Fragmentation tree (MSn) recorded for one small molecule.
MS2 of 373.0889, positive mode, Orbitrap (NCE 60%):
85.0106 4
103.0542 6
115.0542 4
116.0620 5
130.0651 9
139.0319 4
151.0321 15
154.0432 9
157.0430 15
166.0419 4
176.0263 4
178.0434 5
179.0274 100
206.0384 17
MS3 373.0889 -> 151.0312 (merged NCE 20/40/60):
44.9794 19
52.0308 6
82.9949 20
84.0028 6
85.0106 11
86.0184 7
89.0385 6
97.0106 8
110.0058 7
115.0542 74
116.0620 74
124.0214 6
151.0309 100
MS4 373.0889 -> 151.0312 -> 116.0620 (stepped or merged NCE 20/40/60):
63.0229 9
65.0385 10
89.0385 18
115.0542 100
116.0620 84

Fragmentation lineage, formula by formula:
C18H18ClN4OS+ -(C9H10N4OS)-> C9H8Cl+ -(Cl)-> C9H8+
Note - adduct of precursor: [M+H]+
Which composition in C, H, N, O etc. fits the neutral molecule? C18H17ClN4OS
Write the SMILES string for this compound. CCc1csc(-n2cc(C(=O)N3CCc4c(Cl)cccc4C3)cn2)n1
